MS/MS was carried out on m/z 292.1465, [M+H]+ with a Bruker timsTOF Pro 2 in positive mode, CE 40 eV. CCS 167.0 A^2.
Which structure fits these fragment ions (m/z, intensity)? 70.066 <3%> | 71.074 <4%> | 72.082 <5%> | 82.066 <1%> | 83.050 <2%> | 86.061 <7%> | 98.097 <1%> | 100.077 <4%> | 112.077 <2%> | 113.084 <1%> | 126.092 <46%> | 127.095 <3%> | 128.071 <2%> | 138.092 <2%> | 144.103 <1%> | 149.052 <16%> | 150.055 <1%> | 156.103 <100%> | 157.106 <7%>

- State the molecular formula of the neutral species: C15H18FN3O2
- Enter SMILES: Fc1cccc2[nH]c(CN3CCOC4(CCOC4)C3)nc12
- Name: 9-[(4-fluoro-1H-1,3-benzodiazol-2-yl)methyl]-2,6-dioxa-9-azaspiro[4.5]decane
